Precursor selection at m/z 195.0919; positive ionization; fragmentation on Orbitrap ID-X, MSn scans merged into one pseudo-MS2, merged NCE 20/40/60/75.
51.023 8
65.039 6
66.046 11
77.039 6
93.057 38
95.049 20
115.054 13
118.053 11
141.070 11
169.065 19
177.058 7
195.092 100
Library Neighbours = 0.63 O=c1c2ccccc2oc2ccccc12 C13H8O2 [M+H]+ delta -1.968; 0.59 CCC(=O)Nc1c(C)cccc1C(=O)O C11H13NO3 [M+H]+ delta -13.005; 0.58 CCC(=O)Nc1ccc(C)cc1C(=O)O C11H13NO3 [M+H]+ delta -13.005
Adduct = [M+H]+
Formula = C13H10N2
Class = Benzoquinolines
Groups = benzene ring, pyridine
Smiles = Nc1c2ccccc2nc2ccccc12
Name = aminacrine
